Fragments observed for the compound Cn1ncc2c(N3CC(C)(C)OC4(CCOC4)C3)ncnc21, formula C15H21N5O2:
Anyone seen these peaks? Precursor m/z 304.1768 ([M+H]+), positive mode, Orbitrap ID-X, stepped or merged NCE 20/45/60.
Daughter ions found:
55.054,22(C4H7+) 70.065,3(C4H8N+) 83.049,28(C5H7O+) 133.051,3(C6H5N4+) 135.067,3(C6H7N4+) 150.078,5(C6H8N5+) 162.077,15(C7H8N5+) 174.078,5(C8H8N5+) 188.093,6(C9H10N5+) 200.093,4(C10H10N5+) 202.109,3(C10H12N5+) 204.125,9(C10H14N5+) 216.125,4(C11H14N5+) 232.119,5(C11H14N5O+) 286.166,7(C15H20N5O+) 304.177,100(C15H22N5O2+)
